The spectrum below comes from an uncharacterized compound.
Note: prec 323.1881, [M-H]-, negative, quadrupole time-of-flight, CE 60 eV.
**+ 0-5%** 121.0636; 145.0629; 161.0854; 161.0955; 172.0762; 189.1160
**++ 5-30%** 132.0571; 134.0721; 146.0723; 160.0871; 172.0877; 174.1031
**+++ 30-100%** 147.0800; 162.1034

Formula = C19H24N4O
Groups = amide; benzene ring; piperidine
Smiles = N1(C(=O)c2cc(C)cc(C)c2)CCC(c2n[nH]c(C3CC3)n2)CC1
